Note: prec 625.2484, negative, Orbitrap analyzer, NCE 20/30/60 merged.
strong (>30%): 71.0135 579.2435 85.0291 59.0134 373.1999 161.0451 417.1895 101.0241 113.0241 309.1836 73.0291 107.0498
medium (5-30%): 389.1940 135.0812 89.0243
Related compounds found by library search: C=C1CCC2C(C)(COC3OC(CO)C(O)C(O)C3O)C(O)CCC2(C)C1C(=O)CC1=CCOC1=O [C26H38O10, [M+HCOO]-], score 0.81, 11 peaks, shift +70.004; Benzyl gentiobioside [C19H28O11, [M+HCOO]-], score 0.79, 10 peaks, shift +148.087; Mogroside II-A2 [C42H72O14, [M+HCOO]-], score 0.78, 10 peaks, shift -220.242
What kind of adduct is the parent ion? [M+HCOO]-
Formulas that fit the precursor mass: C23H49O10PS2 (-0.5 ppm), C34H33F5N2O (-1.9 ppm), C29H40O12 (-3.1 ppm), C19H37N10O9P (+3.3 ppm); 249 CHNOPSFCl formulas within 5 ppm
Assigned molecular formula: C29H40O12
Main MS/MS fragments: 579.2435 C29H39O12-; 85.0291 C4H5O2-; 71.0135 C3H3O2-
Which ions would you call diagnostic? 113.0241 = hexuronic-acid or hexose ring fragment, 59.0134 = acetate or sugar cross-ring ion
Which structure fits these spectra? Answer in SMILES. CC12CCC3C(CCC4(OC5OC(CO)C(O)C(O)C5O)C5OC5CCC34O)C1(O)CC(O)C2c1ccc(=O)oc1
